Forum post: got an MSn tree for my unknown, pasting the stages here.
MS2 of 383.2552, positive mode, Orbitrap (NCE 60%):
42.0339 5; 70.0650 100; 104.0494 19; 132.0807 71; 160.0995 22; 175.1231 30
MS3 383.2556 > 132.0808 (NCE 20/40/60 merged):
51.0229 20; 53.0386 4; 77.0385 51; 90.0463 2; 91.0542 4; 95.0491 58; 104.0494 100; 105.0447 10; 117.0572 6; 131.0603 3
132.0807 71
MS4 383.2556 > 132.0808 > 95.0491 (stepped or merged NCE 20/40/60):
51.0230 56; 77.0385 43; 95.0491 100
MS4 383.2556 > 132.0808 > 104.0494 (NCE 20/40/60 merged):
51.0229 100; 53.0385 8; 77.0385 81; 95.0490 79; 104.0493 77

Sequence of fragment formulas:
C21H31N6O+ -(C12H21N5O)-> C9H10N+ -(C2H4)-> C7H6N+
1. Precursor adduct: [M+H]+
2. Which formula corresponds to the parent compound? C21H30N6O
3. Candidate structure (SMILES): Cn1nccc1C1CN(C(=O)CCN2CCN(c3ccccc3)CC2)CC1N
